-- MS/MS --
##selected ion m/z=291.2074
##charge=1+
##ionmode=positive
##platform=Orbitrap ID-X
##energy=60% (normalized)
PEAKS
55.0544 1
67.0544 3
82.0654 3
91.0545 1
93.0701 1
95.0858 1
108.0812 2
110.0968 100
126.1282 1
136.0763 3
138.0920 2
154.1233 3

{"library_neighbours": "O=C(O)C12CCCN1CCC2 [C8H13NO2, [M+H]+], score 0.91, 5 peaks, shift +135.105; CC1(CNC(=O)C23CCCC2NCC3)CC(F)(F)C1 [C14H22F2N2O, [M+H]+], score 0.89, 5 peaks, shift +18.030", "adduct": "[M+H]+", "formula": "C17H26N2O2", "precursor_ion": "C17H27N2O2+", "fragments": "136.0763 C8H10NO+, 110.0968 C7H12N+", "smiles": "CCc1ccc(O)c(NC(=O)CC(C)C2CCCNC2)c1", "name": "N-(5-ethyl-2-hydroxyphenyl)-3-(piperidin-3-yl)butanamide"}
